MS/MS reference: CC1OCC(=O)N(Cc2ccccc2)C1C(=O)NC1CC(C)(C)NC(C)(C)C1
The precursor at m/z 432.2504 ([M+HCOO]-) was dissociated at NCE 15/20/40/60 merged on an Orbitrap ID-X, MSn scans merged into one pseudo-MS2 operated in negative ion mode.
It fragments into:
Low	162.056 [C9H8NO2-],186.092 [C12H12NO-],91.055 [C7H7-]
Mid	204.103 [C12H14NO2-]
High	386.245 [C22H32N3O3-],146.097 [C10H12N-],44.998
